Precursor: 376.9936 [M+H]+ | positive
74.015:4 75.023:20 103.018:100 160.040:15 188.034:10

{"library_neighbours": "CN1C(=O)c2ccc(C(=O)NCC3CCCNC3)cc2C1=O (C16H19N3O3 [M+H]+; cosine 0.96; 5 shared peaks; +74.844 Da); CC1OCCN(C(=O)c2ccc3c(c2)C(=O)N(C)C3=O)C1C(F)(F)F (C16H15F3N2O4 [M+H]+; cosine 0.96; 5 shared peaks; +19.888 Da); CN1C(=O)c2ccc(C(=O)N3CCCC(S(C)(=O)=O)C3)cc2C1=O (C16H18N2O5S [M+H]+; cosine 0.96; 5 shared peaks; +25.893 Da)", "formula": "C16H10BrFN2O3", "fragments": "160.040 C9H6NO2+; 103.018 C7H3O+; 75.023 C6H3+", "smiles": "c1cc(Br)cc(F)c1NC(=O)c1ccc2c(c1)C(=O)N(C)C2=O", "instrument": "Bruker timsTOF Pro 2", "collision_energy": "60 eV", "ccs": "181.6"}
